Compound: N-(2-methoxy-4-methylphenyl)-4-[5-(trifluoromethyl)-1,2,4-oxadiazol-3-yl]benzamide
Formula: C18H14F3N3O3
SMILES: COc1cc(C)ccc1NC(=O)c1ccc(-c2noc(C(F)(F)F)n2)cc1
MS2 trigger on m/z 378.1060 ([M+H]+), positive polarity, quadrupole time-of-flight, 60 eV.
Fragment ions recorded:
strong (>30%): 90.035 116.038 144.033 241.025
medium (5-30%): 68.995 75.024 118.029 120.025 127.030 135.036 143.025 146.025 155.036 158.022 163.031 165.027 193.022 213.028
weak (<5%): 108.025 185.033
Collision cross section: 189.8
